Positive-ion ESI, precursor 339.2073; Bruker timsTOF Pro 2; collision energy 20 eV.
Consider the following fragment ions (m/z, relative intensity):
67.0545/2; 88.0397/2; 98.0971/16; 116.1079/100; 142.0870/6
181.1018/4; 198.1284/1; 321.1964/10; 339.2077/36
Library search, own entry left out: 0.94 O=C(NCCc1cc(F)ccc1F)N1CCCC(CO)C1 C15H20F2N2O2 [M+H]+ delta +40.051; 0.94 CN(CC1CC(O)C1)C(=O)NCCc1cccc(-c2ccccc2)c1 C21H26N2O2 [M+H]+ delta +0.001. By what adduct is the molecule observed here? [M+H]+. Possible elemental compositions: C21H26N2O2 (+1.8 ppm), C11H24F2N8O2 (+2.9 ppm), C13H31ClN6S (-5.7 ppm); 29 CHNOPSFCl formulas within 10 ppm. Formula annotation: C21H26N2O2. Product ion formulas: 321.1964 C21H25N2O+; 181.1018 C14H13+; 142.0870 C7H12NO2+; 116.1079 C6H14NO+; 98.0971 C6H12N+. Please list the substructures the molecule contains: alcohol; urea; benzene ring. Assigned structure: CN(CC1CC(O)C1)C(=O)NCC(c1ccccc1)c1ccccc1.
